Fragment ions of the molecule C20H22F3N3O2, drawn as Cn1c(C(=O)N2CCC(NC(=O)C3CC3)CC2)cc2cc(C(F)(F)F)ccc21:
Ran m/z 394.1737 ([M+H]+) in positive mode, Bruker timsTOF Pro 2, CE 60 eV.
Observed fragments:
{127.087, 3} {157.027, 100} {198.053, 15} {212.069, 4} {226.048, 45}
Collision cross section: 193.5
